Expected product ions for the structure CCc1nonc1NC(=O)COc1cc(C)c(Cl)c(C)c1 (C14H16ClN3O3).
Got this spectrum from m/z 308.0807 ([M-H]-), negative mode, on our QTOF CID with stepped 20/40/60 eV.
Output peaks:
155.027:100 237.045:5 253.039:5 308.082:8
CCS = 172.5
